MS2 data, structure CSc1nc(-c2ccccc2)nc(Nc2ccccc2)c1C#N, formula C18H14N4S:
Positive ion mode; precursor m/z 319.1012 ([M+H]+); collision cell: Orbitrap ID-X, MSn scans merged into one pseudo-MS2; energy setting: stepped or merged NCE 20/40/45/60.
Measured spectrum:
(51.0230, 6)
(77.0385, 11)
(95.0490, 6)
(104.0491, 11)
(143.0601, 8)
(150.0369, 5)
(153.0446, 7)
(155.0602, 11)
(168.0555, 15)
(170.0712, 10)
(180.9841, 16)
(258.1026, 6)
(273.1136, 45)
(285.1137, 39)
(286.1218, 8)
(302.0747, 7)
(303.0698, 13)
(319.1007, 100)
